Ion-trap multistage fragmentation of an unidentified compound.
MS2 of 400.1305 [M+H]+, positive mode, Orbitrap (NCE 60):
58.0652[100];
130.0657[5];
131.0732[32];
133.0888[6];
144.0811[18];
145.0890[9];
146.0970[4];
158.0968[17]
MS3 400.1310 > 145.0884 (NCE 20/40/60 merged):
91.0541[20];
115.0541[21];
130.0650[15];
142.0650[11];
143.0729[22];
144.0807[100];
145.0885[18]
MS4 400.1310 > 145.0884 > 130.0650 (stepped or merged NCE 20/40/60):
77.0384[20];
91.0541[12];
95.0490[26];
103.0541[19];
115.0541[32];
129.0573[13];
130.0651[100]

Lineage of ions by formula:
C18H21F3N3O2S+ -(C8H10F3N2O2S)-> C10H11N+ -(CH3)-> C9H8N+
{"formula": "C18H20F3N3O2S", "smiles": "Cc1ccc2c(c1)C1CN(C)CCC1N2S(=O)(=O)c1c[nH]c(C(F)(F)F)c1"}
